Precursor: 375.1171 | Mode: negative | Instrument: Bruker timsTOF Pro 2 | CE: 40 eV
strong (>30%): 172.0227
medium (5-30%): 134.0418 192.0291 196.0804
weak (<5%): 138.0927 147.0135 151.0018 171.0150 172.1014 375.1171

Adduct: [M-H]-. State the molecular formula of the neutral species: C19H21FN2O3S. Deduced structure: n1c(C(=O)N2CCCCC2CCC(=O)O)csc1Cc1ccccc1F. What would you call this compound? 3-(1-{2-[(2-fluorophenyl)methyl]-1,3-thiazole-4-carbonyl}piperidin-2-yl)propanoic acid.
